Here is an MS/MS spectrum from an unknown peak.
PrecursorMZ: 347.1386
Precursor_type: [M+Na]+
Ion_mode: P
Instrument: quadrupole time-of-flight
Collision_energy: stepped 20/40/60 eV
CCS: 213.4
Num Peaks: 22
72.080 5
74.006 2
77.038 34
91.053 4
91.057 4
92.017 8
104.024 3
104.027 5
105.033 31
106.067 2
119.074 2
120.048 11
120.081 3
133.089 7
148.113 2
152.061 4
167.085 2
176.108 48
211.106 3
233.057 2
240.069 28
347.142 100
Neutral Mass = 324.1508
Formula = C16H24N2O3S
Rdbe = 6
Groups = amide; sulfone; primary amine; benzene ring
Smiles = CCC1CN(C(=O)Cc2ccc(CN)cc2)CC(C)S1(=O)=O
